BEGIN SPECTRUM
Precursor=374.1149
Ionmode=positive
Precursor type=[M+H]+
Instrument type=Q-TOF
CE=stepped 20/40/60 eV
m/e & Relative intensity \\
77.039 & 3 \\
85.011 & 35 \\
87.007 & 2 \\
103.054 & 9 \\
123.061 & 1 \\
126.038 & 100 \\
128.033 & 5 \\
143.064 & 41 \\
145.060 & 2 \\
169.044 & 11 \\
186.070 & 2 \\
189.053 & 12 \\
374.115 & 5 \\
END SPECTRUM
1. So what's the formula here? C16H18F3N3O2S
2. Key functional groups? urea; benzene ring; thiazole; trifluoromethyl
3. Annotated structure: Cc1nc(CNC(=O)NC(C)c2ccc(OC(F)(F)F)cc2)c(C)s1
